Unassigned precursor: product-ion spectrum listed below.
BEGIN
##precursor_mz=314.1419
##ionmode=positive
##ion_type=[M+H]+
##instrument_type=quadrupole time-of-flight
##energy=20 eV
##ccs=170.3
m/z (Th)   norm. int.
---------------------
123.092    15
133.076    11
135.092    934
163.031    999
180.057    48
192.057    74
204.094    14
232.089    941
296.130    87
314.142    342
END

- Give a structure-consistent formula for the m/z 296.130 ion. C16H15FN5+
- Composition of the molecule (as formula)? C16H16FN5O
- How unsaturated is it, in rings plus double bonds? 11
- Translate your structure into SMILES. Cn1cc(C2CCCN2C(=O)c2cc(F)cc3[nH]cnc23)cn1
